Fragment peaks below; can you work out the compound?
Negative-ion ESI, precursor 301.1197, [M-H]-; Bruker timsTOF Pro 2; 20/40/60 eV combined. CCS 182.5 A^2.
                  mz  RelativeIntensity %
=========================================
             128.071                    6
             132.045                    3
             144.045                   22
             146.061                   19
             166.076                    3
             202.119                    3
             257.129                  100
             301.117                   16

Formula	C16H18N2O4
Smiles	O=C(O)CC1CCCN1C(=O)CN1Cc2ccccc2C1=O
